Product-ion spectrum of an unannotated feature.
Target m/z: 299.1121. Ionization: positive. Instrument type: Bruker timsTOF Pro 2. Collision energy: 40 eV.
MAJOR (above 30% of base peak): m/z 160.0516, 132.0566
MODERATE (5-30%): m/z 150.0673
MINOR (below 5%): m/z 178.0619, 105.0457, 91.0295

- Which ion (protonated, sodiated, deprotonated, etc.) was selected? [M+H]+
- What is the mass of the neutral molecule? 298.1041
- What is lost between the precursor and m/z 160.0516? C5H8F3N
- Molecular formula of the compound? C13H13F3N4O
- What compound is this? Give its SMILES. CN(C(=O)c1ccnc2c1ncn2C)C1(C(F)(F)F)CC1
- Name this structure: N,3-dimethyl-N-[1-(trifluoromethyl)cyclopropyl]-3H-imidazo[4,5-b]pyridine-7-carboxamide
